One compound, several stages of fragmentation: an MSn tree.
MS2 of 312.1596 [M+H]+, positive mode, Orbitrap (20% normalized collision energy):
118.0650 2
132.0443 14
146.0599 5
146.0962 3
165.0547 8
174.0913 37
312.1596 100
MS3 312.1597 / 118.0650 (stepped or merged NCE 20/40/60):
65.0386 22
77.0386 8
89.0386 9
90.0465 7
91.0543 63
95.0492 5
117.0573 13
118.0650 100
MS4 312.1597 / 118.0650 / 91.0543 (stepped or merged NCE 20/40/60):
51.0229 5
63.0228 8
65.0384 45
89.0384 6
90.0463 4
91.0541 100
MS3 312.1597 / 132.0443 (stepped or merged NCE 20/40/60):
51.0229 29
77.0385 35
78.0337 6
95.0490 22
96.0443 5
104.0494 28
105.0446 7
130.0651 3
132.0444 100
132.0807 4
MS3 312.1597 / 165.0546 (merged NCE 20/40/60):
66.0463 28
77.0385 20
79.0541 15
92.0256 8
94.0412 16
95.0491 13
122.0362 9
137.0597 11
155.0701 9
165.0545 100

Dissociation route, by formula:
C19H22NO3+, minus C11H14O3 gives C8H8N+, minus CHN gives C7H7+
C19H22NO3+, minus C11H16O2 gives C8H6NO+
C19H22NO3+, minus C10H13N gives C9H9O3+
Formula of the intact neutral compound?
C19H21NO3
Putative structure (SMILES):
COc1ccc(C(=O)N2CCCCc3ccccc32)cc1OC
